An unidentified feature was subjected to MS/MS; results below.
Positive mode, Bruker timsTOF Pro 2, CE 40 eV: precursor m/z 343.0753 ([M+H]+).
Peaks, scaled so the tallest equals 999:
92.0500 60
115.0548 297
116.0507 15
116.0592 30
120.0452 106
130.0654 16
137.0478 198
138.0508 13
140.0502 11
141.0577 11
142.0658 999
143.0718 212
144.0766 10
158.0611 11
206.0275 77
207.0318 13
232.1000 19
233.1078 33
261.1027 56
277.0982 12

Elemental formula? C17H14N2O4S. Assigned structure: Cc1cnc2c(S(=O)(=O)Nc3cccc(C(=O)O)c3)cccc2c1.
